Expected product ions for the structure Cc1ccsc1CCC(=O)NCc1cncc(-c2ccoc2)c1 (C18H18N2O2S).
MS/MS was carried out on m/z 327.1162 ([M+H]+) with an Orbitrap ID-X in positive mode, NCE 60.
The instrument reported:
67.054/2  103.054/15  111.026/100  125.042/6  130.065/28  131.049/4  146.060/6  158.060/58  159.067/10  173.071/25  175.086/29
